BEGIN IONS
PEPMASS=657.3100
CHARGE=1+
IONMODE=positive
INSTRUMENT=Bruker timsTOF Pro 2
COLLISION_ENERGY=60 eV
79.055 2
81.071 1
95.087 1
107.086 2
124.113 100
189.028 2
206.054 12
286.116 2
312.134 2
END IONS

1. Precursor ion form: [2M+H]+
2. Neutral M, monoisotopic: 328.1511
3. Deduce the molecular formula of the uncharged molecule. C15H19F3N4O
4. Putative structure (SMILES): C1(N)CC12CCC(NC(=O)c1nc(C)cc(C(F)(F)F)n1)CC2
